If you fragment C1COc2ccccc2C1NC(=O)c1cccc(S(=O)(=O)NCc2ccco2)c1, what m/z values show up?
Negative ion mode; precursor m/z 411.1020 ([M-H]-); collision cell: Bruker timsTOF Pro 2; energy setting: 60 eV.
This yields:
> (64.971, 57) <HO2S->
> (93.035, 62) <C6H5O->
> (118.030, 77) <C7H4NO->
> (120.046, 30) <C7H6NO->
> (160.008, 100) <C5H6NO3S->
> (222.056, 49)
> (223.064, 81)
> (238.051, 46)
Collision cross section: 196.3
